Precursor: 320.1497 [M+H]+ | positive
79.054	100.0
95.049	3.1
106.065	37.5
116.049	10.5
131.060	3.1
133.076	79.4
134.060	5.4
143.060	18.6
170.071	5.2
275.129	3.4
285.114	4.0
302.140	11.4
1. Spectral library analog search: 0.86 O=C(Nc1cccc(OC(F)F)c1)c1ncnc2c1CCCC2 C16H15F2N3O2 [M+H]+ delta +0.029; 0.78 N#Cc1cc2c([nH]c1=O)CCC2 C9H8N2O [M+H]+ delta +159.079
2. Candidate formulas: C9H23ClFN5O4 (+0.5 ppm), C13H17F4N5 (+1.3 ppm), C18H17N5O (-2.8 ppm); 18 CHNOPSFCl formulas within 5 ppm
3. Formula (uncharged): C18H17N5O
4. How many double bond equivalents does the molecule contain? 13
5. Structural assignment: O=C(Nc1cccc(-c2ccn[nH]2)c1)c1ncnc2c1CCCC2
6. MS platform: Orbitrap ID-X
7. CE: NCE 60
